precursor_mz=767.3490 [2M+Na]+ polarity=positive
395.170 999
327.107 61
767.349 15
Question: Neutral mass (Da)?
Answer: 372.1798
Question: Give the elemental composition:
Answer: C19H24N4O4
Question: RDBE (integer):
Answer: 10
Question: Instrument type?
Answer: Bruker timsTOF Pro 2
Question: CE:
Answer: stepped 20/40/60 eV
Question: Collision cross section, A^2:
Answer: 285.9
